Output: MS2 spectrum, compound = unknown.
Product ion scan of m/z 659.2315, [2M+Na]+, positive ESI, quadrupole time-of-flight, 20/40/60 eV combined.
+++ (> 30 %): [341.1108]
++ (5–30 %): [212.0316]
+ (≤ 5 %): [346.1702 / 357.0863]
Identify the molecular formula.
C16H18N2O5
List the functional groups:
carboxylic acid; amide; methoxy; benzene ring; pyridine
Translate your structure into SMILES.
COCC(C)(CC(=O)O)NC(=O)c1cc2ccccc2c(=O)[nH]1
